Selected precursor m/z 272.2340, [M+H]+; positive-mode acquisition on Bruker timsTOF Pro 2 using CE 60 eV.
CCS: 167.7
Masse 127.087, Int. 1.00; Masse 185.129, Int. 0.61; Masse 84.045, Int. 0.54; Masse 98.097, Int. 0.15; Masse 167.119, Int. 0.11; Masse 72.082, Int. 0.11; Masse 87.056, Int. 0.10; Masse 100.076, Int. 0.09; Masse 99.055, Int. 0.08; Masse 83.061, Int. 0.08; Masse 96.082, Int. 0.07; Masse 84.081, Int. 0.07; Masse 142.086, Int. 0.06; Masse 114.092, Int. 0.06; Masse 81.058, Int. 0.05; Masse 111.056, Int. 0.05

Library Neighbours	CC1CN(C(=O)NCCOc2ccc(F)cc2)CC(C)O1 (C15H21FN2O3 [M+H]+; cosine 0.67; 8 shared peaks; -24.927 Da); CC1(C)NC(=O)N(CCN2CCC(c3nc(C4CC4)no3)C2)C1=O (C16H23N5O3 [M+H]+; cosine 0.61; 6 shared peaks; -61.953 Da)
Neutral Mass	271.2260
Candidate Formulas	C14H29N3O2 (+2.8 ppm)
Formula	C14H29N3O2
Fragments	185.129 C9H17N2O2+, 167.119 C9H15N2O+, 127.087 C6H11N2O+, 98.097 C6H12N+, 84.045 C4H6NO+
Smiles	CCN(CCNC(=O)N1CC(C)OC(C)C1)C(C)C
